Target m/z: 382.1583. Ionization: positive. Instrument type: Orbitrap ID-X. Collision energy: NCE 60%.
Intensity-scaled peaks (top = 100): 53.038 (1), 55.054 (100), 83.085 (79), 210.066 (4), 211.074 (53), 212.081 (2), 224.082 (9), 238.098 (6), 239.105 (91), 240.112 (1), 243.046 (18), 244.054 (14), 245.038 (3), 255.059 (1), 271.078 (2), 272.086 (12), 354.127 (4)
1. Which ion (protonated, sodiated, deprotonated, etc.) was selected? [M+H]+
2. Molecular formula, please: C21H23N3O2S
3. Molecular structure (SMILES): C(=O)(Nc1ccc2c(c1)Sc1ncccc1C(=O)N2CC)C1CCCCC1
4. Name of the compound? N-(6-ETHYL-5-OXO-5,6-DIHYDROPYRIDO[2,3-B][1,5]BENZOTHIAZEPIN-9-YL)CYCLOHEXANECARBOXAMIDE
